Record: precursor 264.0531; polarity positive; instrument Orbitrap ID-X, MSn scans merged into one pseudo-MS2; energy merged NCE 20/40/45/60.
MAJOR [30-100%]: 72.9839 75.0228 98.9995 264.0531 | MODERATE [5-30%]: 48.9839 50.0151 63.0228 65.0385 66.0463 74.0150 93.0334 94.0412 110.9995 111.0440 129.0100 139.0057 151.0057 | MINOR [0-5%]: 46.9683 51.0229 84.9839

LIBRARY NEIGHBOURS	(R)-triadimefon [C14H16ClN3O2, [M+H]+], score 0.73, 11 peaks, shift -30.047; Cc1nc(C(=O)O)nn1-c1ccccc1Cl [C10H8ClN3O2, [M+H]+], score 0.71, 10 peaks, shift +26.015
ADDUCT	[M+H]+
FORMULA	C12H10ClN3O2
SMILES	O=C(O)c1nc(C2CC2)n(-c2ccccc2Cl)n1
